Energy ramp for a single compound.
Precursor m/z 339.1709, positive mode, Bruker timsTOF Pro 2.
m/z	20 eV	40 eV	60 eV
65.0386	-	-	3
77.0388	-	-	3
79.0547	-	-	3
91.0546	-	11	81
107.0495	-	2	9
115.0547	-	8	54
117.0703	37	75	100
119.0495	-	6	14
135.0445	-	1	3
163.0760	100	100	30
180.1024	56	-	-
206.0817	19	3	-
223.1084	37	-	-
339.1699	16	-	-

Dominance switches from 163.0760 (C10H11O2+) to 117.0703 (C9H9+) across the collision energy range.
Ionization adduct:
[M+H]+
Major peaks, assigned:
223.1084 C11H15N2O3+; 206.0817 C11H12NO3+; 180.1024 C10H14NO2+; 163.0760 C10H11O2+; 119.0495 C8H7O+; 117.0703 C9H9+; 115.0547 C9H7+; 91.0546 C7H7+
Deduce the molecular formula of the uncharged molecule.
C20H22N2O3
Predicted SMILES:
c12ccccc1C(NC(=O)NCCc1ccc3c(c1)OCCO3)CC2
Identify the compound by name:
1-[2-(2,3-dihydro-1,4-benzodioxin-6-yl)ethyl]-3-(2,3-dihydro-1H-inden-1-yl)urea
